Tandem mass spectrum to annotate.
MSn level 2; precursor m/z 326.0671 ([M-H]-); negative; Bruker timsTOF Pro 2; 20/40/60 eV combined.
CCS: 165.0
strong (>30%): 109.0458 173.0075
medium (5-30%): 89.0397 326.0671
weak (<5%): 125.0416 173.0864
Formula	C15H15F2NO3S
Smiles	Cc1c(F)cccc1S(=O)(=O)NC(CO)c1ccccc1F
